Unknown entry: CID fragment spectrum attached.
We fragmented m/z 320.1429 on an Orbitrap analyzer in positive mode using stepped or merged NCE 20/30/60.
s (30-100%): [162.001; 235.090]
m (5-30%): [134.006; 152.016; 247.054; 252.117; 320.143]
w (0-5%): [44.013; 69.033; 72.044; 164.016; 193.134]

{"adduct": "[M+H]+", "neutral_mass": "319.1354", "precursor_ion": "C16H22N3O2S+", "formula": "C16H21N3O2S", "rdbe": "8", "smiles": "CCN(CC)C(=O)c1cccc(NC(=S)NC(=O)C2CC2)c1"}
